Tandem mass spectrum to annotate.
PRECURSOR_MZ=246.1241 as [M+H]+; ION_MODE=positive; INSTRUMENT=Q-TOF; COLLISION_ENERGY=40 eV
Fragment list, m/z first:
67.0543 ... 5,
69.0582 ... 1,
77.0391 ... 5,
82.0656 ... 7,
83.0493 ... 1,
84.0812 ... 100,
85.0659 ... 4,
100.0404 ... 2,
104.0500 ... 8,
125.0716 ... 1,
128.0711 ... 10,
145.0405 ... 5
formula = C13H15N3O2
smiles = OC1CCN(c2nc(-c3ccccc3)no2)CC1
